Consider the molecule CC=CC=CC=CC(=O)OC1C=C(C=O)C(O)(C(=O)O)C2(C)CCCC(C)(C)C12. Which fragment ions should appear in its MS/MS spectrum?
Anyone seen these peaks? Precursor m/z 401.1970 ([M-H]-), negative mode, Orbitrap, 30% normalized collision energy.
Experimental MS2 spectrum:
- Strong (> 30 %): 137.0605 [C8H9O2-]
- Medium (5–30 %): 93.0706 [C7H9-],219.1382 [C14H19O2-]
